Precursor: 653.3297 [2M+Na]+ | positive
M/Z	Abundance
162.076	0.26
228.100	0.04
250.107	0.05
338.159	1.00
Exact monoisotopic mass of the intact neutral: 315.1695. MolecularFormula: C16H21N5O2. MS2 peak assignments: 338.159 C16H21N5NaO2+, 250.107 C12H13N5Na+, 228.100 C12H15NNaO2+. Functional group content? carboxylic acid, secondary amine, benzene ring. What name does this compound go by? 3-{[(1-cyclopropyl-1H-1,2,3,4-tetrazol-5-yl)methyl]amino}-2,2-dimethyl-3-phenylpropanoic acid. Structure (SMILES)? CC(C)(C(=O)O)C(NCc1nnnn1C1CC1)c1ccccc1. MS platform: Bruker timsTOF Pro 2. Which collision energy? 20/40/60 eV combined. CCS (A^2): 254.1.
